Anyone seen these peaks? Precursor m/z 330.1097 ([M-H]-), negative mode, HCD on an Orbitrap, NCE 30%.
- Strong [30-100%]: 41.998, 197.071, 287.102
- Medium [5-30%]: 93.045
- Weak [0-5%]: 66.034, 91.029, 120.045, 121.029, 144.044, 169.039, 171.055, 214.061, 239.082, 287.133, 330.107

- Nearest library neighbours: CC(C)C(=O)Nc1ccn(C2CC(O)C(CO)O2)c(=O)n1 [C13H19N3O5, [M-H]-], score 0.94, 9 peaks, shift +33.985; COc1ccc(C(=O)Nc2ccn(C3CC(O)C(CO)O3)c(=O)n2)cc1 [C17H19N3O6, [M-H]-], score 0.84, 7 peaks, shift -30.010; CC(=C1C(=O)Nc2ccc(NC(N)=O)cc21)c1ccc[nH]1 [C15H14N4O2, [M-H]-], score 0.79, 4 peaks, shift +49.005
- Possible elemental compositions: C16H17N3O5 (+0.5 ppm), C12H21F3NO4P (+2.9 ppm), C9H14F5N7O (-3.1 ppm), C10H18N7O4P (+3.6 ppm); 27 CHNOPSFCl formulas within 5 ppm
- What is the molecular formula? C16H17N3O5
- Assigned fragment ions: 41.998 CNO-
- Which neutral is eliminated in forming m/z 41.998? C15H16N2O4
- Diagnostic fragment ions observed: 41.998 = cyanate
- Is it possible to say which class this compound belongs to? Nucleosides, nucleotides, and analogues > Pyrimidine nucleosides > Pyrimidine 2-deoxyribonucleosides
- SMILES: O=C(Nc1ccn(C2CC(O)C(CO)O2)c(=O)n1)c1ccccc1
- Which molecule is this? N4-Benzoyl-2'-deoxycytidine
